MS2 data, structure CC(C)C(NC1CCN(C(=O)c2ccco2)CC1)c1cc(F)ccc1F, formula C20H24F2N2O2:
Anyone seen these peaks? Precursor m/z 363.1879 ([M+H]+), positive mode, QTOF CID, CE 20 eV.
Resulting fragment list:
| m/z | rel. int. | ion |
|---|---|---|
| 95.0128 | 3 | C5H3O2+ |
| 127.0356 | 28 | C7H5F2+ |
| 141.0516 | 5 |  |
| 169.0828 | 35 | C10H11F2+ |
| 178.0867 | 53 | C10H12NO2+ |
| 195.1133 | 100 | C10H15N2O2+ |
| 363.1889 | 70 | C20H25F2N2O2+ |
Ion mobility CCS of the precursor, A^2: 181.1
